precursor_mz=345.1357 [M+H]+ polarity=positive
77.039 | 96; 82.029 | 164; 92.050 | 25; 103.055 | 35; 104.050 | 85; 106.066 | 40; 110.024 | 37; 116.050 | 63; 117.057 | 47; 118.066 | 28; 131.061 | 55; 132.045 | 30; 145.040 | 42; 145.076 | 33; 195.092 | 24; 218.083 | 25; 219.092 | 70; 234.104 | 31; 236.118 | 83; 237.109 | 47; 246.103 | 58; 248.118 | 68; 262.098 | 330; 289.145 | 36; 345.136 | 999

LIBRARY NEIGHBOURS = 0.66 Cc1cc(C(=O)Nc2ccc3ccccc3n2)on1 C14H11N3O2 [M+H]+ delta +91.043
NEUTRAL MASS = 344.1273
FORMULA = C20H16N4O2
PRECURSOR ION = C20H17N4O2+
FRAGMENTS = 262.098 C16H12N3O+; 236.118 C15H14N3+; 219.092 C15H11N2+; 82.029 C4H4NO+; 77.039 C6H5+
DIAGNOSTIC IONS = 77.039 = phenyl
SMILES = Cc1cc(C(=O)Nc2cc(-c3ccccc3)nn2-c2ccccc2)on1
INSTRUMENT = Bruker timsTOF Pro 2
COLLISION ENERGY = 20/40/60 eV combined
CCS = 187.1
